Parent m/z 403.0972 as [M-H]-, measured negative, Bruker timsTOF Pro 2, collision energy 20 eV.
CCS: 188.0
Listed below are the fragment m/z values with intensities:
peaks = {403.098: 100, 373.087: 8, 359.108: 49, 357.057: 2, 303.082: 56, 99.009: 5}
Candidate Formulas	C19H20N2O6S (+0.7 ppm), C14H18ClF5N4O2 (+1.6 ppm), C16H22Cl2N4O4 (+6.6 ppm); 205 CHNOPSFCl formulas within 10 ppm
Formula	C19H20N2O6S
Precursor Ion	C19H19N2O6S-
Fragments	373.087 C18H17N2O5S-; 359.108 C18H19N2O4S-; 303.082 C15H15N2O3S-; 99.009 C4H3O3-
Smiles	CCOc1cccc(NS(=O)(=O)c2ccc(N3CC(C(=O)O)CC3=O)cc2)c1
